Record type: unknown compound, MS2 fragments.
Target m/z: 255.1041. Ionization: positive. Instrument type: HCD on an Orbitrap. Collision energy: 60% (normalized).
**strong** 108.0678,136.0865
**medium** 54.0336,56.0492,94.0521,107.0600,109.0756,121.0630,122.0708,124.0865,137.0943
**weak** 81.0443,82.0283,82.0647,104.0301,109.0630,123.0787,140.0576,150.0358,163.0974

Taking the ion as [M+H]+, the neutral mass is 255.1041 - 1.0073 = 254.0968 Da.
Taking C11H12F2N4O from the 8 candidates at 5 ppm (-4.3 ppm error, RDBE 7).
Interpreting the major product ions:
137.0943 C7H11N3+, loss of C4H2F2NO
136.0865 C7H10N3+, loss of C4H3F2NO
124.0865 C6H10N3+, loss of C5H3F2NO
122.0708 C6H8N3+, loss of C5H5F2NO
121.0630 C6H7N3+, loss of C5H6F2NO
109.0756 C6H9N2+, loss of C5H4F2N2O
108.0678 C6H8N2+, loss of C5H5F2N2O
107.0600 C6H7N2+, loss of C5H6F2N2O
54.0336 C3H4N+, loss of C8H9F2N3O
The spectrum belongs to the C11H12F2N4O compound CCc1cc(NCc2cc(C(F)F)on2)ncn1.
